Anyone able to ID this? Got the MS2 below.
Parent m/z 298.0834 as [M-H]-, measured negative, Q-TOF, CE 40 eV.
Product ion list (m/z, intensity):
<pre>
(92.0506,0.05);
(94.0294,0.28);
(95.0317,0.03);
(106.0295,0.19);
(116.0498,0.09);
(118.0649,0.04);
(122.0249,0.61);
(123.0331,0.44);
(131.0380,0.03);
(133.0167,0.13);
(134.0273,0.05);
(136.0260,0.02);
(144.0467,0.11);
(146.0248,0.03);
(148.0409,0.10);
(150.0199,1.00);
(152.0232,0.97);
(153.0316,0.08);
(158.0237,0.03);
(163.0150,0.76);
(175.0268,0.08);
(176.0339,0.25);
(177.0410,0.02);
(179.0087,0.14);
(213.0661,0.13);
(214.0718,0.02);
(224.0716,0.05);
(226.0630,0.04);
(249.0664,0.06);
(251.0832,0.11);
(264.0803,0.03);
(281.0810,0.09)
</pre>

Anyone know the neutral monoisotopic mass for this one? 299.0906. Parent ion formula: C15H12N3O4-. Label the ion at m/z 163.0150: C7H3N2O3-. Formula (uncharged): C15H13N3O4. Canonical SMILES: O=C(Nc1ccc(O)c([N+](=O)[O-])c1)C1CC1c1cccnc1.
